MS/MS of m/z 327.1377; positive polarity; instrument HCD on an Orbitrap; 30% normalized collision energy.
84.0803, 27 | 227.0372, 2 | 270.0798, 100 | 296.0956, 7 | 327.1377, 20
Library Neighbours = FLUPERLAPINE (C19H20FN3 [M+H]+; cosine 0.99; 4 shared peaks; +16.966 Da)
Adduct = [M+H]+
Formula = C18H19ClN4
Name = clozapine
Smiles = CN1CCN(C2=Nc3cc(Cl)ccc3Nc3ccccc32)CC1
